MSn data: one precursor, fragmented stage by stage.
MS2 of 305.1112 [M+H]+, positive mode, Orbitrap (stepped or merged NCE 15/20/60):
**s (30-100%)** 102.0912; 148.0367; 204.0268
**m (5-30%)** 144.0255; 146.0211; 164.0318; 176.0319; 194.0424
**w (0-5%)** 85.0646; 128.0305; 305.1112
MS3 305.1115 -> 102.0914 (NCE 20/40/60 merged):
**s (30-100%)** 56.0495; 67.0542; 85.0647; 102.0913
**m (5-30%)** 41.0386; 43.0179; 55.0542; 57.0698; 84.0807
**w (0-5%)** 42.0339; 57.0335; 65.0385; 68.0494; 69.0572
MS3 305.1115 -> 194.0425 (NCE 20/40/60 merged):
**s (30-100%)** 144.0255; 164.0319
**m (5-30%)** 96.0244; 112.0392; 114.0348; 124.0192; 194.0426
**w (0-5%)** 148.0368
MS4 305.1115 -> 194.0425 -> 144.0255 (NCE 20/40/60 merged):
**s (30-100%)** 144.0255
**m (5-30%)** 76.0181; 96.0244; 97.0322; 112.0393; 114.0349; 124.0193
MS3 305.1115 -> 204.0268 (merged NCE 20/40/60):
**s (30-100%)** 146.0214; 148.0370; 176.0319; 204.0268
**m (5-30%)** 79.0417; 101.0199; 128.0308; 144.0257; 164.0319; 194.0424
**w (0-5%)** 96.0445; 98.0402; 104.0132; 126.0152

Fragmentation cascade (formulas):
C13H16F3N2O3+ -(C8H4F3NO2)-> C5H12NO+
C13H16F3N2O3+ -(C5H11NO)-> C8H5F3NO2+
Question: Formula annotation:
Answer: C13H15F3N2O3
Question: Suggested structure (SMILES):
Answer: O=C(Cn1cccc(C(F)(F)F)c1=O)NCC1CCCO1
